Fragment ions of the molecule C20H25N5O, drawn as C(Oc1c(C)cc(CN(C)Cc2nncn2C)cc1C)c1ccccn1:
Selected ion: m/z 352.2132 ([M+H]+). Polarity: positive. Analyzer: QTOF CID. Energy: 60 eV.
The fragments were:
# peak_mz	Rel. Int.	Annotation
92.050	100	C6H6N+
105.070	6	C8H9+
168.081	10	C12H10N+
182.097	14	C13H12N+
210.092	16	C14H12NO+
211.099	14
CCS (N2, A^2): 172.5
